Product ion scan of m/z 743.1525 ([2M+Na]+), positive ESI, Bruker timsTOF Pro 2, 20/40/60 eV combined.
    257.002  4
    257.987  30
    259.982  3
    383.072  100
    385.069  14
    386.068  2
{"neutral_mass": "360.0814", "formula": "C14H20N2O5S2", "rdbe": "6", "groups": "carboxylic acid, amide, sulfonamide, thiophene", "smiles": "CN(CC(=O)NC1(C(=O)O)CCCCC1)S(=O)(=O)c1cccs1"}
